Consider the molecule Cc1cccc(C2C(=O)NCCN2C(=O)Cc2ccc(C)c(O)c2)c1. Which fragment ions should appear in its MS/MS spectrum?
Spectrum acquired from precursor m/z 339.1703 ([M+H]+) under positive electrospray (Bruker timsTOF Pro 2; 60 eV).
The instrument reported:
strong (>30%): 121.0653 [C8H9O+]
medium (5-30%): 77.0392 [C6H5+] 91.0546 [C7H7+] 93.0704 [C7H9+] 103.0548 [C8H7+] 120.0812 [C8H10N+]
weak (<5%): 71.0611 [C3H7N2+] 99.0560 [C4H7N2O+] 105.0706 [C8H9+] 119.0864
